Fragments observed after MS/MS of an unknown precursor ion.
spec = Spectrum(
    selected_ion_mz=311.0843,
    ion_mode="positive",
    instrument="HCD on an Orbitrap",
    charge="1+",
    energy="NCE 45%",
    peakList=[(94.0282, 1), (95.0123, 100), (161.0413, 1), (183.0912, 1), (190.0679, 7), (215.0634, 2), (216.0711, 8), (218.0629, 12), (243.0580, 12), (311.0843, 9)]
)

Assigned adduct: [M+H]+. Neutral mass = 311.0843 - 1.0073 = 310.0770 Da.
Formula: C17H14N2O2S, -1.9 ppm, RDBE 12 (one of 34 candidates at 5 ppm).
Key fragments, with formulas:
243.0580 C13H11N2OS+, loss of C4H4O
216.0711 C12H12N2S+, loss of C5H3O2
95.0123 C5H3O2+, loss of C12H12N2S
Structure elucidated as Cn1c2c(sc1=NC(=O)c1ccco1)CCc1ccccc1-2; its formula is C17H14N2O2S.
